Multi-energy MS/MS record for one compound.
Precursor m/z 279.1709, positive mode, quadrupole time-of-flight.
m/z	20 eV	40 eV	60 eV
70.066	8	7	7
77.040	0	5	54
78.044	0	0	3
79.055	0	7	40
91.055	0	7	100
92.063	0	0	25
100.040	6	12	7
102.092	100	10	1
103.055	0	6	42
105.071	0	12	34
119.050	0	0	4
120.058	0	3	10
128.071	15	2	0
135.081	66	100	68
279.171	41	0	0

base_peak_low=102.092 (C5H12NO+); base_peak_high=91.055 (C7H7+)
- Adduct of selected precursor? [M+H]+
- Which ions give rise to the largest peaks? 135.081 C9H11O+, 128.071 C6H10NO2+, 120.058 C8H8O+, 105.071 C8H9+, 103.055 C8H7+, 102.092 C5H12NO+, 100.040 C4H6NO2+, 92.063 C7H8+
- From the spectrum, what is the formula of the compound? C15H22N2O3
- Structure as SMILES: COc1cc(C)cc(CNC(=O)N2CCC(OC)C2)c1
